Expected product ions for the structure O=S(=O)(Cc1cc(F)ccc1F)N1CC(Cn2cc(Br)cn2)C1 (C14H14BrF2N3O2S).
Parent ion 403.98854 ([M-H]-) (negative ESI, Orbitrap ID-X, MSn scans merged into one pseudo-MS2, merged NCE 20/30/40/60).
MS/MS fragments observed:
data = [(403.98784,17,"C14H13BrF2N3O2S-"),(190.99747,16),(144.94053,41,"C3H2BrN2-"),(127.03633,100,"C7H5F2-"),(107.03032,41,"C7H4F-"),(87.02407,14,"C7H3-"),(78.91886,27,"Br-"),(63.96195,12,"O2S-")]
